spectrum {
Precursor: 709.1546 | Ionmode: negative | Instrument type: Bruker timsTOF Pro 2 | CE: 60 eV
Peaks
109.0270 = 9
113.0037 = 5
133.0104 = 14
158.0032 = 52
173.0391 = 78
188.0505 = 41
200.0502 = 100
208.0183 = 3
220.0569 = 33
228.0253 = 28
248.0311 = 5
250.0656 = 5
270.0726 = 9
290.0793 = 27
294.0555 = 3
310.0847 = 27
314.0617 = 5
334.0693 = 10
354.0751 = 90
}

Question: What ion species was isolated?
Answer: [2M-H]-
Question: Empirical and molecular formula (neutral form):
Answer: C12H16F3N3O4S
Question: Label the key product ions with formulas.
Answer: 314.0617 C12H13FN3O4S-, 248.0311 C8H8F2N3O2S-, 173.0391 C6H9N2O2S-, 133.0104 C5H3F2O2-, 109.0270 C4H4F3-
Question: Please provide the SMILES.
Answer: CC(C)n1cnc(S(=O)(=O)N2CC(C(=O)O)C(C(F)(F)F)C2)c1
